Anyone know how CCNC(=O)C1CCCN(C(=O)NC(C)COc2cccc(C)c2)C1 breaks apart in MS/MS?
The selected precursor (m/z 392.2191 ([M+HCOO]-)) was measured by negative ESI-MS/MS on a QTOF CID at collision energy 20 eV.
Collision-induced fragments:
**WEAK** 238.157 [C12H20N3O2-], 392.215
**STRONG** 107.051 [C7H7O-], 155.119 [C8H15N2O-], 346.214 [C19H28N3O3-]
